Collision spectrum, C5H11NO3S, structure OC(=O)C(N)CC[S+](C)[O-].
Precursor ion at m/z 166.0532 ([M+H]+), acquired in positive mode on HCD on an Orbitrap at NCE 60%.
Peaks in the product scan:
mass/charge | int [%] | assignment
:-: | :-: | :-:
46.9949 | 3 | CH3S+
56.0493 | 100 | C3H6N+
58.0650 | 3 | C3H8N+
62.9898 | 2 | CH3OS+
65.0054 | 4 | CH5OS+
74.0234 | 28 | C2H4NO2+
74.0598 | 2 | C3H8NO+
75.0261 | 5 | C3H7S+
